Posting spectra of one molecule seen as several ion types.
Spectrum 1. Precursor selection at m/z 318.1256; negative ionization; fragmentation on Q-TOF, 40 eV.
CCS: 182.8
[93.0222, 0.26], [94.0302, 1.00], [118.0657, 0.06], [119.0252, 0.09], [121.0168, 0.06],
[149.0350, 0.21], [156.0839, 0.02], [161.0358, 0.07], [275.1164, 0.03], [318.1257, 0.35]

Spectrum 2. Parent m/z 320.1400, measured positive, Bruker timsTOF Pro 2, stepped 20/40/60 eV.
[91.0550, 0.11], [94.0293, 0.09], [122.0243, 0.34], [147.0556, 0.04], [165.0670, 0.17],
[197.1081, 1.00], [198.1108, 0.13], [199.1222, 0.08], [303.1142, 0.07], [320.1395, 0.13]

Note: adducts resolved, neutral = 319.1329 from 318.1256 as [M-H]-; 319.1327 from 320.1400 as [M+H]+.
What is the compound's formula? C19H17N3O2. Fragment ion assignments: from the [M+H]+ precursor, 197.1081 C13H13N2+; 165.0670 C8H9N2O2+; 122.0243 C6H4NO2+; 94.0293 C5H4NO+; 91.0550 C7H7+. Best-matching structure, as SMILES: O=C(c1ccc(O)nc1)N1CCn2cccc2C1c1ccccc1.
